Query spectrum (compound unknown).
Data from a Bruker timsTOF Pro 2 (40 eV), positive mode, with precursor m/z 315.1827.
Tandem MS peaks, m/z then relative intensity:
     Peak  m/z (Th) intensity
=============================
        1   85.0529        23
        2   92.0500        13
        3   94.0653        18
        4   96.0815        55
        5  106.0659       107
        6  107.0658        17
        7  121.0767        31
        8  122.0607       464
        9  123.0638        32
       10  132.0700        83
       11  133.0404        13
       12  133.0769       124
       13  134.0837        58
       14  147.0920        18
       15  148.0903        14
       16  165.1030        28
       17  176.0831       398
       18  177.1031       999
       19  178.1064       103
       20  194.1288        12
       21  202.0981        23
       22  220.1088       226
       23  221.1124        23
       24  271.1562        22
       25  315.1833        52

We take [M+H]+, so the intact neutral weighs 315.1827 - 1.0073 = 314.1754 Da.
Neutral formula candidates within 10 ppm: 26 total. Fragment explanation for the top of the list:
C14H23FN4O3 0.0 ppm, 72%
C17H22N4O2 +3.7 ppm, 88%
C12H23ClN8 +6.4 ppm, 70%
C10H19FN10O +8.6 ppm, 84%
C17H22N4O2 was retained as the molecular formula: +3.7 ppm, RDBE 9, best fragment agreement.
Fragment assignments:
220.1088 C11H14N3O2+, loss of C6H9N
177.1031 C10H13N2O+, loss of C7H10N2O
176.0831 C9H10N3O+, loss of C8H13NO
133.0769 C8H9N2+, loss of C9H14N2O2
122.0607 C7H8NO+, loss of C10H15N3O
Each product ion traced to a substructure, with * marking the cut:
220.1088 *C(=O)NCc1ccc(N2CCOCC2)nc1
177.1031 *Cc1ccc(N2CCOCC2)nc1
122.0607 *C(=O)c1ccc(C)n1C
Hence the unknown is Cc1ccc(C(=O)NCc2ccc(N3CCOCC3)nc2)n1C, corresponding to C17H22N4O2.
